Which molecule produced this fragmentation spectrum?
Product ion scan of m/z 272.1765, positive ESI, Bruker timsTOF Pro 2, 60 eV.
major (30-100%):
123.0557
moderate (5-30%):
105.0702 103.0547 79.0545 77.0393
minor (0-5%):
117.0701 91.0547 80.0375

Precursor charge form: [M+H]+
Which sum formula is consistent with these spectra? C16H21N3O
Translate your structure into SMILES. CCc1ccc(CCNC(=O)c2cc(C)n(C)n2)cc1
Proper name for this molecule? N-[2-(4-ethylphenyl)ethyl]-1,5-dimethyl-1H-pyrazole-3-carboxamide
